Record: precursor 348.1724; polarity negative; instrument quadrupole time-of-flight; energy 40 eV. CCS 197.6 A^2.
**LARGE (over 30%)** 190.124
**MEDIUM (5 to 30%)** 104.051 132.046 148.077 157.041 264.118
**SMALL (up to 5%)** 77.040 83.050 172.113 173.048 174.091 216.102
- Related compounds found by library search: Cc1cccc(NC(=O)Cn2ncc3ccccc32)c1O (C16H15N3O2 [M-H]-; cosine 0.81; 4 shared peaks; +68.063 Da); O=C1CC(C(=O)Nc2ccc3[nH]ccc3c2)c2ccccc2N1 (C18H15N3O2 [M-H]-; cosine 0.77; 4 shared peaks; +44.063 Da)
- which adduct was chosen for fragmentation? [M-H]-
- Candidate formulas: C21H23N3O2 (+1.9 ppm), C13H24F5N3O2 (+2.3 ppm), C13H27F4N3OS (-4.1 ppm), C18H27N3O2S (-7.8 ppm), C26H23N (-9.7 ppm); 39 CHNOPSFCl formulas within 10 ppm
- Based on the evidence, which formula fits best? C21H23N3O2
- What's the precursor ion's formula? C21H22N3O2-
- Major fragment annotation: 190.124 C12H16NO-; 157.041 C9H5N2O-; 104.051 C7H6N-
- What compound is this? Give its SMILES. CC(C)CC(=O)NC(C(=O)Nc1ccc(CC#N)cc1)c1ccccc1
